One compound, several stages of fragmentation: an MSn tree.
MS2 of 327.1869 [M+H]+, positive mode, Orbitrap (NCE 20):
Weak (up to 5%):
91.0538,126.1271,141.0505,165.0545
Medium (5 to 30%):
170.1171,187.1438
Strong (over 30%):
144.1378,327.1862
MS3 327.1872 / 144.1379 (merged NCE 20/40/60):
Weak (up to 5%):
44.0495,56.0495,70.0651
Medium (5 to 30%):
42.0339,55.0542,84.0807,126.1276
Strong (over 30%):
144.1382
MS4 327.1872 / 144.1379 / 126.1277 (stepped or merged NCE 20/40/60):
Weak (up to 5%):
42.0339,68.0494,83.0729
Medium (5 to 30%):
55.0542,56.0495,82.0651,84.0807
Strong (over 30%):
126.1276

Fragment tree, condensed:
C17H25F2N2O2+, minus C9H7F2NO gives C8H18NO+, minus H2O gives C8H16N+
1. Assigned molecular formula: C17H24F2N2O2
2. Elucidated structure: CCC1(CO)CCN(C(=O)NC(C)c2ccc(F)cc2F)CC1
